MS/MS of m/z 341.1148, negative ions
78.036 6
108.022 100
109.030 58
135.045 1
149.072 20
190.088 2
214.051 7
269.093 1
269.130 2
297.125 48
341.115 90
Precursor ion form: [M-H]-. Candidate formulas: C18H24ClFOS (+0.1 ppm), C18H18N2O5 (+1.5 ppm), C15H28Cl2O2S (+9.9 ppm); 79 CHNOPSFCl formulas within 10 ppm. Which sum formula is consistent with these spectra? C18H18N2O5. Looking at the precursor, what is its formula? C18H17N2O5-. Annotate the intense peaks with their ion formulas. 297.125 C17H17N2O3-; 214.051 C12H8NO3-; 149.072 C8H9N2O-; 109.030 C6H5O2-; 108.022 C6H4O2-; 78.036 C5H4N-. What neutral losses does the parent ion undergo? CO2 (carbon dioxide) to 297.125. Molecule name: 5-{[(2,3-dihydro-1,4-benzodioxin-2-yl)methyl](ethyl)carbamoyl}pyridine-2-carboxylic acid. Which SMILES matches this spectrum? CCN(CC1COc2ccccc2O1)C(=O)c1ccc(C(=O)O)nc1. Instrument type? Bruker timsTOF Pro 2. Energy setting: stepped 20/40/60 eV. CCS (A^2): 194.4.
